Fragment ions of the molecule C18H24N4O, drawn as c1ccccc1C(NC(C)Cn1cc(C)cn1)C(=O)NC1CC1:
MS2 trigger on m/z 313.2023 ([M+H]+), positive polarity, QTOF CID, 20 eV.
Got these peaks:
313.203 755 C18H25N4O+
256.145 66 C15H18N3O+
231.150 549 C14H19N2O+
228.150 999 C14H18N3+
203.118 67 C12H15N2O+
174.092 56 C11H12NO+
146.097 495 C10H12N+
129.071 44 C10H9+
